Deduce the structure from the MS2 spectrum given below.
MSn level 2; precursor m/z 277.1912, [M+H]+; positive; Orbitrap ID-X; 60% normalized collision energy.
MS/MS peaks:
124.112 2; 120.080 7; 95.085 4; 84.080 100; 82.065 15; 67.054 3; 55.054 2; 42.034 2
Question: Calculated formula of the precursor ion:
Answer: C16H25N2O2+
Question: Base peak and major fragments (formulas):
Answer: 120.080 C8H10N+, 95.085 C7H11+, 84.080 C5H10N+, 82.065 C5H8N+, 67.054 C5H7+
Question: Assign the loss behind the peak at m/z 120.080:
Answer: C8H15NO2
Question: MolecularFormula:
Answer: C16H24N2O2
Question: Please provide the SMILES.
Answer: c1ccc(NC(=O)CN2CCCC2CC(C)O)c(C)c1
